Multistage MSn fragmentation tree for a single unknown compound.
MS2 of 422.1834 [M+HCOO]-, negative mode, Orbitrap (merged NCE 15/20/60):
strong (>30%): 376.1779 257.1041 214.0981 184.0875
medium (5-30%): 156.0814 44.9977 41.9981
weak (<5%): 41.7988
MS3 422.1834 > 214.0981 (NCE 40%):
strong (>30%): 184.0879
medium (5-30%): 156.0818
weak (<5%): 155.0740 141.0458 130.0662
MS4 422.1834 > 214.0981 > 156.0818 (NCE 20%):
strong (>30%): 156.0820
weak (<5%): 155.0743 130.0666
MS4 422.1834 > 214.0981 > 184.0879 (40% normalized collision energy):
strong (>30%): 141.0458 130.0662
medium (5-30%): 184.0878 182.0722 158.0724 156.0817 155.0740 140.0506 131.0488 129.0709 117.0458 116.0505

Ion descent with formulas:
C22H24N5O4- -(C10H12N2O3)-> C12H12N3O- -(CH2N2O)-> C11H10N-
C22H24N5O4- -(C10H12N2O3)-> C12H12N3O- -(CH2O)-> C11H10N3-
Formula: C21H23N5O2. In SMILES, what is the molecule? Cc1cnccc1CCNC(=O)Nc1cccc(-c2n[nH]c3c2COCC3)c1.
